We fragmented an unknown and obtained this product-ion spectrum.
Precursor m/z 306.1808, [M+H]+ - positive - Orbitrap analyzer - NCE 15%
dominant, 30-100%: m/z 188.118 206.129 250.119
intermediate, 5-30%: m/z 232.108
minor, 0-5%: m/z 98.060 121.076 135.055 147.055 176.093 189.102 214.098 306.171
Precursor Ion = C16H24N3O3+
Neutral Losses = C4H8 (butene) to 250.119, C5H8O2 (C5H8O2 (Boc group as isobutene + CO2)) to 206.129
Formula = C16H23N3O3
Smiles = CC(C)(C)OC(=O)N1CCC(C(=O)Nc2ccccc2N)C1
